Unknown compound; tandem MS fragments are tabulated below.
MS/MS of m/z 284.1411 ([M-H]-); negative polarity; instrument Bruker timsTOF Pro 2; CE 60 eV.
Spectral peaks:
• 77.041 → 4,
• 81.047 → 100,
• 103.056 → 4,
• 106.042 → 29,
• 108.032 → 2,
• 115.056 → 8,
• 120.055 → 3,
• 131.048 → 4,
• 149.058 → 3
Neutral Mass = 285.1477
Precursor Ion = C16H18N3O2-
Fragments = 131.048 C9H7O-, 115.056 C9H7-, 106.042 C5H4N3-, 103.056 C8H7-, 81.047 C4H5N2-, 77.041 C6H5-
Formula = C16H19N3O2
Rdbe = 9
Groups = amide; benzene ring; morpholine; pyrazole
Smiles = Cc1c[nH]nc1C(=O)N1CCOCC1Cc1ccccc1
